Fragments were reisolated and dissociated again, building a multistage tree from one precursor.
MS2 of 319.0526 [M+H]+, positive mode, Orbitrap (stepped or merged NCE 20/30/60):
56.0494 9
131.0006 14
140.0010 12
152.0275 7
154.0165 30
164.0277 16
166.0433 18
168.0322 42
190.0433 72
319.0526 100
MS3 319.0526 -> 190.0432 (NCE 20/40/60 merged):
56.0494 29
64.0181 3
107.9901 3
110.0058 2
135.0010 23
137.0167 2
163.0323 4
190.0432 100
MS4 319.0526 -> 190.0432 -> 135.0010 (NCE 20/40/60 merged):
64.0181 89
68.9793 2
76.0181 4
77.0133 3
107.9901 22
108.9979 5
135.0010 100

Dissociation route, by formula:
C13H12ClN6S+ -(C4H4ClN3)-> C9H8N3S+ -(C3H5N)-> C6H3N2S+
formula	C13H11ClN6S
smiles	Clc1cnc(NC2CN(c3ncnc4ccsc34)C2)nc1
